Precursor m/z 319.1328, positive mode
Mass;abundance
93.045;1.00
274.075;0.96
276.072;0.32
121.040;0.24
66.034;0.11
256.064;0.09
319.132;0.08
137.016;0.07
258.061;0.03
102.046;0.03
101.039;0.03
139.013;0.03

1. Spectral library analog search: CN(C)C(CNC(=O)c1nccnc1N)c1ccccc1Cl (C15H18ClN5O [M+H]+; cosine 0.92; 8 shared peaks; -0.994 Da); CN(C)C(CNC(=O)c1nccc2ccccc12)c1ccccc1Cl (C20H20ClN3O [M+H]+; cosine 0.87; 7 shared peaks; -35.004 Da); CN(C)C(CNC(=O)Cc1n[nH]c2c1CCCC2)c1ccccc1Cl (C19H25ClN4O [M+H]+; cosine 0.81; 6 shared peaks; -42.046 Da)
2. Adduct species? [M+H]+
3. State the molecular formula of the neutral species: C16H19ClN4O
4. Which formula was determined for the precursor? C16H20ClN4O+
5. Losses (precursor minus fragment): C2H7N (dimethylamine or ethylamine) to 274.075
6. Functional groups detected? amide, tertiary amine, benzene ring, aryl chloride
7. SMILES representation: Cc1cnc(C(=O)NCC(c2ccccc2Cl)N(C)C)cn1
8. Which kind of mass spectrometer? Bruker timsTOF Pro 2
9. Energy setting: 20/40/60 eV combined
10. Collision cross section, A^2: 173.8
